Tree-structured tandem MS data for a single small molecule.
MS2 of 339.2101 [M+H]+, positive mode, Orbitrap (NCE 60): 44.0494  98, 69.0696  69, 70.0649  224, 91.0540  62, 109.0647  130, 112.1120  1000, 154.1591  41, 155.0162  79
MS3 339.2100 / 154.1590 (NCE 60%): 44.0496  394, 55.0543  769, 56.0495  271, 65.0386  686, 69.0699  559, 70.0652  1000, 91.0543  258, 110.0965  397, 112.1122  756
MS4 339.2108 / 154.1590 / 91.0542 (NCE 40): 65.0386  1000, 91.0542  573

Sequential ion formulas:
C18H31N2O2S+, minus C8H11NO2S gives C10H20N+, minus C3H13N gives C7H7+
- Identify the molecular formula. C18H30N2O2S
- What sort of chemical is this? Benzene and substituted derivatives / Benzenesulfonamides
- Propose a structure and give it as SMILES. Cc1cccc(S(=O)(=O)N(C)C(C)CCN2CCC(C)CC2)c1
